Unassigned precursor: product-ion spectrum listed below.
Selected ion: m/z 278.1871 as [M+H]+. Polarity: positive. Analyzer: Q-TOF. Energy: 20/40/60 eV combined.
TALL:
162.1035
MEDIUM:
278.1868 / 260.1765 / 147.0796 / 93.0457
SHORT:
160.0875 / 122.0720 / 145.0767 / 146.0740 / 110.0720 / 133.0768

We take [M+H]+, so the intact neutral weighs 278.1871 - 1.0073 = 277.1798 Da.
Only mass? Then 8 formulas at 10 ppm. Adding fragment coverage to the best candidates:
C12H24FN3O3 -1.2 ppm, 96%
C15H23N3O2 +2.9 ppm, 100%
C13H28NO3P -3.1 ppm, 96%
C8H20FN9O +8.4 ppm, 100%
Tie-break: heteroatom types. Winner C15H23N3O2 (+2.9 ppm, RDBE 6); runner-up C8H20FN9O needs more element kinds.
Top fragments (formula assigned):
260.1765 C15H22N3O+, loss of water (H2O)
162.1035 C9H12N3+, loss of C6H12O2
160.0875 C9H10N3+, loss of C6H14O2
147.0796 C10H11O+, loss of C5H13N3O
122.0720 C6H8N3+, loss of C9H16O2
93.0457 C5H5N2+, loss of C10H19NO2
Which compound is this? 4-methyl-3-[1-(4-methylpyrimidin-2-yl)pyrrolidin-2-yl]oxan-4-ol, C15H23N3O2, SMILES C1(C)(O)CCOCC1C1CCCN1c1nccc(C)n1.
Positional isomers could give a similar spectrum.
